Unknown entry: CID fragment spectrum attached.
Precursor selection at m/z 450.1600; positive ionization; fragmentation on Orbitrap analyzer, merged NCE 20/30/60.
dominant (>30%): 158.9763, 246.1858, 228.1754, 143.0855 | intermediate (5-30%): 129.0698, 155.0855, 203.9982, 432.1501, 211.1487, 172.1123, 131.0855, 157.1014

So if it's [M+H]+, the molecule itself is 450.1600 - 1.0073 = 449.1527 Da.
Against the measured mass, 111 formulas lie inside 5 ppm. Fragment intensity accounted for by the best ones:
C18H26F2N3O6P 0.0 ppm, 100%
C19H26ClF2N3O5 -0.4 ppm, 100%
C24H29Cl2NO3 +0.6 ppm, 100%
C17H29Cl2N7OS -0.9 ppm, 100%
C23H29ClNO4P +1.0 ppm, 100%
Tie-break: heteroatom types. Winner C24H29Cl2NO3 (+0.6 ppm, RDBE 10); runner-up C18H26F2N3O6P needs more element kinds.
MS2 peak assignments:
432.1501 C24H28Cl2NO2+, loss of water (H2O)
246.1858 C16H24NO+, loss of C8H6Cl2O2
228.1754 C16H22N+, loss of C8H8Cl2O3
211.1487 C16H19+, loss of C8H11Cl2NO3
203.9982 C8H8Cl2NO+, loss of C16H22O2
158.9763 C7H5Cl2+, loss of C17H25NO3
155.0855 C12H11+, loss of C12H19Cl2NO3
143.0855 C11H11+, loss of C13H19Cl2NO3
129.0698 C10H9+, loss of C14H21Cl2NO3
Everything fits Mevidalen, C24H29Cl2NO3, SMILES CC1c2cccc(CCC(C)(C)O)c2CC(CO)N1C(=O)Cc1c(Cl)cccc1Cl.
